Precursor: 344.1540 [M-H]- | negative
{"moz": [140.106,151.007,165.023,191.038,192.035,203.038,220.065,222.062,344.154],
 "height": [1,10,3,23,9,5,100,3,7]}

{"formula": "C19H24ClN3O", "smiles": "C1CC(C)CC(C(=O)N2CCCC2c2nc3cc(Cl)ccc3[nH]2)C1", "instrument": "Bruker timsTOF Pro 2", "collision_energy": "40 eV", "ccs": "184.9"}
